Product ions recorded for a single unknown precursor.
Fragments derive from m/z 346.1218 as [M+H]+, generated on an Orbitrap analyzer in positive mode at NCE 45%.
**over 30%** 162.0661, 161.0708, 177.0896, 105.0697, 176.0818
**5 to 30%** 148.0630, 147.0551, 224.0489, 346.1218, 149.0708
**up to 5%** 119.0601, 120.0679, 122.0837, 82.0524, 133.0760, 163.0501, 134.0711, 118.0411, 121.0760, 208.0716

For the [M+H]+ case the neutral comes to 346.1218 - 1.0073 = 345.1145 Da.
Mass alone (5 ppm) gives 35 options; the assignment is C17H19N3O3S, error -0.5 ppm, RDBE 10.
Product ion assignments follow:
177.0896 C9H11N3O+, loss of C8H9O2S
176.0818 C9H10N3O+, loss of C8H10O2S
162.0661 C8H8N3O+, loss of C9H12O2S
161.0708 C9H9N2O+, loss of C8H11NO2S
105.0697 C8H9+, loss of C9H11N3O3S
Result: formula C17H19N3O3S, SMILES Cc1cccc(CS(=O)(=O)NCc2ccc(-c3ccnn3C)o2)c1
